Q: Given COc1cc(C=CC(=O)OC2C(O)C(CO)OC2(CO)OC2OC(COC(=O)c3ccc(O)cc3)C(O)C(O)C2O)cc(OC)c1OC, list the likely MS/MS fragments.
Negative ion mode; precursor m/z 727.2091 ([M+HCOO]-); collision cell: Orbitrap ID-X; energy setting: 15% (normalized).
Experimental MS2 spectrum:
- > 30 %: 681.2037
- 5–30 %: 137.0235
- ≤ 5 %: 443.1184
